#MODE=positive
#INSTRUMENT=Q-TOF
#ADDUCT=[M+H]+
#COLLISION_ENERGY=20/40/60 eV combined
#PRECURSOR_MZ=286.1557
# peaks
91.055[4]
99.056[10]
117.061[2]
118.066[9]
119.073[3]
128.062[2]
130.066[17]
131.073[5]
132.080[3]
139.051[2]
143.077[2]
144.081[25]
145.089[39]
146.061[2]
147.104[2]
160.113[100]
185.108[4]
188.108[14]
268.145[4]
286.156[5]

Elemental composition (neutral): C16H19N3O2. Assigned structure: Cc1cc(NC(=O)CNc2cccc3c2CCCC3)no1. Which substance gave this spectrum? N-(5-methyl-1,2-oxazol-3-yl)-2-[(5,6,7,8-tetrahydronaphthalen-1-yl)amino]acetamide.
